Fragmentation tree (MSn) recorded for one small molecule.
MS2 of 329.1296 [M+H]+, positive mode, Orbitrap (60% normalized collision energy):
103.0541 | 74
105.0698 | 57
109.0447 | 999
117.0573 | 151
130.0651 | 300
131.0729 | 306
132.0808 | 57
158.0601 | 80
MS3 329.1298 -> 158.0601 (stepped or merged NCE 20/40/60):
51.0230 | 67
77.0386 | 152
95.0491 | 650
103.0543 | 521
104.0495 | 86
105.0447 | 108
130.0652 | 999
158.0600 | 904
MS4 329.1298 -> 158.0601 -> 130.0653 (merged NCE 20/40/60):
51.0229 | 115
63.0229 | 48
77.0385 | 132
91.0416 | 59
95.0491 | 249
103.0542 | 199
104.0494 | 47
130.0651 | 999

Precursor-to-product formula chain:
C18H18FN2O3+ -(C8H10FNO2)-> C10H8NO+ -(CO)-> C9H8N+
Molecular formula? C18H17FN2O3. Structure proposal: O=C(Cc1ccc(F)cc1)NCc1ccc(C(=O)O)c(C2CC2)n1.
